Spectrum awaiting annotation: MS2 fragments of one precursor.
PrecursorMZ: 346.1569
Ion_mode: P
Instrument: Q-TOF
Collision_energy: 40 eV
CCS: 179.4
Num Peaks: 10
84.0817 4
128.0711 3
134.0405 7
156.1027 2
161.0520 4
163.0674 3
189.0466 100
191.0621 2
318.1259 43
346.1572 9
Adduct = [M+H]+
Formula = C18H20FN3O3
Smiles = C1CCC(C(=O)OCC)CN1C(=O)c1cncn1-c1ccc(F)cc1
